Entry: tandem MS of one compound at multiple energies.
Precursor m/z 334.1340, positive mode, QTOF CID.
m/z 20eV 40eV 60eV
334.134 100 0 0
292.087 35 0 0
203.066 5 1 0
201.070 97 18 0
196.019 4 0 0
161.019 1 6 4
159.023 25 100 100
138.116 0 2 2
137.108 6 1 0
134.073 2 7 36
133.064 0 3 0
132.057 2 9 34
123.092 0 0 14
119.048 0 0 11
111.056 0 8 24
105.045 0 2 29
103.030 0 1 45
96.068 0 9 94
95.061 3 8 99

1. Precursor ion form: [M+H]+
2. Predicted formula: C15H19N5O2S
3. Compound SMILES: Cc1nn(C(C)C)c(C)c1S(=O)(=O)N(C)c1cc(C#N)ccn1
